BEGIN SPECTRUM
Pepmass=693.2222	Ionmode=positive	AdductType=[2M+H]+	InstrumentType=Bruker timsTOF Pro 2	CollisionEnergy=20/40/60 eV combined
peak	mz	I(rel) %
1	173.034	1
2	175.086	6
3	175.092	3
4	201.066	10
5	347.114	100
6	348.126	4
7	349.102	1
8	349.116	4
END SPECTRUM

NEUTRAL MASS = 346.1066
FORMULA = C19H14N4O3
FRAGMENTS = 347.114 C19H15N4O3+, 201.066 C11H9N2O2+, 175.086 C10H11N2O+
SMILES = Cc1cc(O)c2cc(NC(=O)c3n[nH]c(=O)c4ccccc34)ccc2n1
